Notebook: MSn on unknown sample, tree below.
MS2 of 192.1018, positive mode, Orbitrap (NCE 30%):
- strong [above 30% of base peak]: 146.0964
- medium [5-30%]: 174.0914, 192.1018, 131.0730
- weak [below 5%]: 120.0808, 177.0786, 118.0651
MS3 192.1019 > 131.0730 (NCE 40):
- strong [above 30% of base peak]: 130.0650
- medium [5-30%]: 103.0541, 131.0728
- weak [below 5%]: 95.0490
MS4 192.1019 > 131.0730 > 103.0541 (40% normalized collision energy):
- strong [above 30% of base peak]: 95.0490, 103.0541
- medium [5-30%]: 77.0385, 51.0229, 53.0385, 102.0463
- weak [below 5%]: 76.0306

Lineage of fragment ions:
C11H14NO2+ -(C2H5O2)-> C9H9N+ -(CH2N)-> C8H7+
1. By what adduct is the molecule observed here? [M+H]+
2. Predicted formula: C11H13NO2
3. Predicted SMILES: O=C(O)C1Cc2ccccc2N(C)C1
4. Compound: 1-methyl-1,2,3,4-tetrahydroquinoline-3-carboxylic acid
